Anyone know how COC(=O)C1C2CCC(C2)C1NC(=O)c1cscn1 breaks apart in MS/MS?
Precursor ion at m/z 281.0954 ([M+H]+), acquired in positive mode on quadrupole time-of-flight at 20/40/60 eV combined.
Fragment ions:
65.0391,8
77.0388,7
83.9907,3
87.0441,2
91.0544,7
93.0338,49
93.0702,9
111.9859,13
121.0653,100
139.0758,3
183.0224,2
249.0698,78
CCS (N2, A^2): 159.5
